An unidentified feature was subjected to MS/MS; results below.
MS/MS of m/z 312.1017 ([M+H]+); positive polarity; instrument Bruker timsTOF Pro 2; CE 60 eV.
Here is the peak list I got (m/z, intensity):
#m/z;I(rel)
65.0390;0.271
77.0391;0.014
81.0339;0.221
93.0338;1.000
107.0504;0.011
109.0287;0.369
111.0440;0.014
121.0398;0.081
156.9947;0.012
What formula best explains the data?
C13H17N3O4S
Can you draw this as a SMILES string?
CCc1nnc(NS(=O)(=O)c2ccc(OC(C)C)cc2)o1
Identified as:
N-(5-ethyl-1,3,4-oxadiazol-2-yl)-4-(propan-2-yloxy)benzene-1-sulfonamide
